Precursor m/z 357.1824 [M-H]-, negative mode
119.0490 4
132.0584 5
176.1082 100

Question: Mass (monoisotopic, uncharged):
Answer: 358.1893
Question: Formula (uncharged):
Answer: C20H26N2O4
Question: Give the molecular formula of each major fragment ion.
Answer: 176.1082 C11H14NO-, 132.0584 C9H8O-, 119.0490 C8H7O-
Question: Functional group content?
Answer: phenol, methoxy, urea, benzene ring, piperidine, furan
Question: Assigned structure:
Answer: COCC(NC(=O)N1CCC(c2ccc(O)cc2)CC1)c1ccc(C)o1
Question: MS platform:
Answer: Bruker timsTOF Pro 2
Question: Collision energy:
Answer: 40 eV
Question: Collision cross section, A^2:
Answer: 204.3
